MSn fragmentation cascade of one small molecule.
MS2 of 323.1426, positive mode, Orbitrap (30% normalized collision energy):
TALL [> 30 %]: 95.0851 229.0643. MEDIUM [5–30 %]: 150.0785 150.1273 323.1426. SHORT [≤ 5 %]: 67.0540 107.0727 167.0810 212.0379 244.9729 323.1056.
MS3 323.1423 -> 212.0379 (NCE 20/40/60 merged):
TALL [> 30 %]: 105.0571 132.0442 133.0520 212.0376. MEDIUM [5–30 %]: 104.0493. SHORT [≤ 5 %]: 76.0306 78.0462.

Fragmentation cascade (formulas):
C16H23N2O3S+ -(C7H13N)-> C9H10NO3S+
1. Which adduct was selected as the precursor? [M+H]+
2. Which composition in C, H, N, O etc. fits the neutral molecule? C16H22N2O3S
3. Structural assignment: CN(c1ccc(C(=O)NC2CC3CCC2C3)cc1)S(C)(=O)=O
4. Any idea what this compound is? N-bicyclo[2.2.1]hept-2-yl-4-[methyl(methylsulfonyl)amino]benzamide
